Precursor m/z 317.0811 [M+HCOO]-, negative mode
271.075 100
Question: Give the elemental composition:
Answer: C11H16N2O4S
Question: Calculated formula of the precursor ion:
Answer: C12H17N2O6S-
Question: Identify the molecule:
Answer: 1-[(1-methyl-1H-pyrrol-3-yl)sulfonyl]piperidine-4-carboxylic acid
Question: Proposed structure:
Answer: Cn1ccc(S(=O)(=O)N2CCC(C(=O)O)CC2)c1
Question: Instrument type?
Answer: Orbitrap ID-X
Question: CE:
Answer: NCE 15
